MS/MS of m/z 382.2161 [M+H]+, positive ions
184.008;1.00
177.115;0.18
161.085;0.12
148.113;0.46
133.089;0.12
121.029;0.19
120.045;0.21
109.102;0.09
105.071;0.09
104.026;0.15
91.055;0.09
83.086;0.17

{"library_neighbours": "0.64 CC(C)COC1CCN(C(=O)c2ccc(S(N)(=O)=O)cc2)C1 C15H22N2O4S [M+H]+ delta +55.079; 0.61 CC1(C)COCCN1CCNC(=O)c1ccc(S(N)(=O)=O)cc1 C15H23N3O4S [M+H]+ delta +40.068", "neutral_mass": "381.2086", "candidate_formulas": "C19H31N3O3S (+0.6 ppm), C27H27NO (-1.2 ppm), C15H31N3O8 (-6.0 ppm), C16H35N3O3S2 (-8.3 ppm), C14H28F5N3O3 (+9.8 ppm); 48 CHNOPSFCl formulas within 10 ppm", "formula": "C19H31N3O3S", "fragments": "184.008 C7H6NO3S+; 177.115 C11H15NO+; 161.085 C10H11NO+; 148.113 C10H14N+; 83.086 C6H11+", "smiles": "CCN(CC)C(=O)c1ccc(S(=O)(=O)NC(CN)C2CCCCC2)cc1", "instrument": "Bruker timsTOF Pro 2", "collision_energy": "60 eV", "ccs": "202.8"}
